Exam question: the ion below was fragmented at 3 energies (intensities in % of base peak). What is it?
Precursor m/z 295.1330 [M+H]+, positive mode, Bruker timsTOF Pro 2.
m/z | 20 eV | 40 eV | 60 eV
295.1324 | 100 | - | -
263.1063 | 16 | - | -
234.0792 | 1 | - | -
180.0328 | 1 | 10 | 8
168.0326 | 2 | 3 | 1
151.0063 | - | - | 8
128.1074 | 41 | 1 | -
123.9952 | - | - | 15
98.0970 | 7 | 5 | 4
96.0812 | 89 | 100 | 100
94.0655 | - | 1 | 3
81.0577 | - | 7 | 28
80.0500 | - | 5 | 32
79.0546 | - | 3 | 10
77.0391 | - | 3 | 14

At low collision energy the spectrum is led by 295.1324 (C14H20ClN4O+); at high energy, 96.0812 (C6H10N+) takes over.
Question: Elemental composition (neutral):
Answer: C14H19ClN4O
Question: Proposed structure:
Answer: COCC1(CNc2nc(C)c(C#N)cc2Cl)CCCN1
